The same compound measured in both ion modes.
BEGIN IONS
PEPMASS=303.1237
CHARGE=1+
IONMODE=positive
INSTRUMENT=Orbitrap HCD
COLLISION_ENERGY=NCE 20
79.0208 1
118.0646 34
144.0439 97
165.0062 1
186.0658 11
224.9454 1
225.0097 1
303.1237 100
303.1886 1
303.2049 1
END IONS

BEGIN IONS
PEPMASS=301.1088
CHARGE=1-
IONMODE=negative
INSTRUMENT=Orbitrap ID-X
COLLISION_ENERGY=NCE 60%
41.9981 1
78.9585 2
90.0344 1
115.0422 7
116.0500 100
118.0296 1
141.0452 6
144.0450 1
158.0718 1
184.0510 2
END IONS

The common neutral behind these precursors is 302.1164 from 303.1237 as [M+H]+; 302.1161 from 301.1088 as [M-H]-.
1. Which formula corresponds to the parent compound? C18H14N4O
2. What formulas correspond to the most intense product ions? from the [M-H]- precursor, 141.0452 C9H5N2-, 116.0500 C8H6N-, 115.0422 C8H5N-
3. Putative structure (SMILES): O=C(Nc1cn[nH]c1-c1ccccc1)c1ccc2[nH]ccc2c1
